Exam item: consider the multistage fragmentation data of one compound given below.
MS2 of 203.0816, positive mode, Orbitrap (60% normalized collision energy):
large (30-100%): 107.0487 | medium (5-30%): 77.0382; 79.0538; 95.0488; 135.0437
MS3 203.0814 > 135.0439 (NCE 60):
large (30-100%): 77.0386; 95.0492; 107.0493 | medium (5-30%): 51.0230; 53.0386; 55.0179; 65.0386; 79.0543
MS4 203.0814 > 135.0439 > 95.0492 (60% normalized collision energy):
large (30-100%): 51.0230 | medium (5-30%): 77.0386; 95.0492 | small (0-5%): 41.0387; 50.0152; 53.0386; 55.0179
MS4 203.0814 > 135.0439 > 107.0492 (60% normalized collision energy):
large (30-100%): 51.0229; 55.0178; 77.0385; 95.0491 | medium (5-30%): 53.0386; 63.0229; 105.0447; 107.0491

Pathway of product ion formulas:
C11H11N2O2+ -(C3H4N2)-> C8H7O2+ -(C2O)-> C6H7O+
C11H11N2O2+ -(C3H4N2)-> C8H7O2+ -(CO)-> C7H7O+
{"adduct": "[M+H]+", "formula": "C11H10N2O2", "smiles": "c1cc(Cn2ccnc2)ccc1C(=O)O"}
